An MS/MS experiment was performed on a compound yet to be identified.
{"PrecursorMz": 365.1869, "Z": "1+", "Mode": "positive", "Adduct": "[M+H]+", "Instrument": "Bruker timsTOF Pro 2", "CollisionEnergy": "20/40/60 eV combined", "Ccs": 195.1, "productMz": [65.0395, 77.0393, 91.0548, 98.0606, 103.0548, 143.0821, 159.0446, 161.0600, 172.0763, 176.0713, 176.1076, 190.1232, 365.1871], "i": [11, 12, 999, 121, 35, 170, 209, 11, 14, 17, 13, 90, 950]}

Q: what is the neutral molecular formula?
C22H24N2O3
Compound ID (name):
N-[(4-benzylmorpholin-2-yl)methyl]-3-methyl-1-benzofuran-2-carboxamide
Deduced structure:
Cc1c(C(=O)NCC2CN(Cc3ccccc3)CCO2)oc2ccccc12
